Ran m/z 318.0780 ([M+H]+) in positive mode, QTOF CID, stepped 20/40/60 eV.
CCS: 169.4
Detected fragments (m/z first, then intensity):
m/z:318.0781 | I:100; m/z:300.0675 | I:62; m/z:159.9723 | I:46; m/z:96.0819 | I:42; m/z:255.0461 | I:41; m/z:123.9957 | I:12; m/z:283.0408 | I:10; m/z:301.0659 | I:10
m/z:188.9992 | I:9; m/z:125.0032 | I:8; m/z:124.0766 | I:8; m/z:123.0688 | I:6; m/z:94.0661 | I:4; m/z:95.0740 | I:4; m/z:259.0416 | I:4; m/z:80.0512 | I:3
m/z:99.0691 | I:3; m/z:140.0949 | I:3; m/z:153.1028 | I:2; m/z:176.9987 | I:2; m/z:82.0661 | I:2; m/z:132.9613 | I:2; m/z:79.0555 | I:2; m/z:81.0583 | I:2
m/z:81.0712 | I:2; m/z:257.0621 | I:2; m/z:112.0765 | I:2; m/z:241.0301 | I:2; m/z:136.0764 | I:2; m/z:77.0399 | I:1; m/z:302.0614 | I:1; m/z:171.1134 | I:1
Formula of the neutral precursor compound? C13H17Cl2N3O2. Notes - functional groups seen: amide; alcohol; tertiary amine; pyridine; piperidine; aryl chloride. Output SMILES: NC(=O)CC1(O)CCCN(Cc2ncc(Cl)cc2Cl)C1.
